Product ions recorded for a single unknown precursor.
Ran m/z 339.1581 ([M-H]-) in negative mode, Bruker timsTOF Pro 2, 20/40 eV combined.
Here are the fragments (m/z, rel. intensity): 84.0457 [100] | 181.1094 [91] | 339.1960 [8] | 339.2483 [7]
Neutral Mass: 340.1648
Precursor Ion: C17H19N6O2-
Fragments: 181.1094 C8H13N4O-, 84.0457 C4H6NO-
Formula: C17H20N6O2
Rdbe: 11
Groups: nitrile; urea; benzene ring; morpholine
Smiles: n1cn(CC)c(C2CN(C(=O)NCc3cccc(C#N)c3)CCO2)n1
Name: N-[(3-cyanophenyl)methyl]-2-(4-ethyl-4H-1,2,4-triazol-3-yl)morpholine-4-carboxamide
